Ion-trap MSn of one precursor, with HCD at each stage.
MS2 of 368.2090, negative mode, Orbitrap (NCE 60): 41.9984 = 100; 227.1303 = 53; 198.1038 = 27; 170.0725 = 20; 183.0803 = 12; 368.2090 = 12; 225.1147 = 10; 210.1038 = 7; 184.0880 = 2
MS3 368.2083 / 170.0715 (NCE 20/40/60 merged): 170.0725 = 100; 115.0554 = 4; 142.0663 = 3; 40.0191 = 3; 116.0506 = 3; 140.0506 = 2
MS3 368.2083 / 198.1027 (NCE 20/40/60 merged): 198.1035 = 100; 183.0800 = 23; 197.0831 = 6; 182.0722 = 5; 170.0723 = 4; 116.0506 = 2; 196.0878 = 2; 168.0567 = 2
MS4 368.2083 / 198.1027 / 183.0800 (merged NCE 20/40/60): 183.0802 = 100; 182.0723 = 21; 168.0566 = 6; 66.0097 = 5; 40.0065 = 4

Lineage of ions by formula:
C20H26N5O2-, minus C10H18N2O2 gives C10H8N3-
C20H26N5O2-, minus C8H14N2O2 gives C12H12N3-, minus CH3 gives C11H9N3-
Adduct: [M-H]-
Formula: C20H27N5O2
Smiles: CN(C(=O)N1CCC(c2nc(-c3ccccc3)n[nH]2)CC1)C1CCOCC1
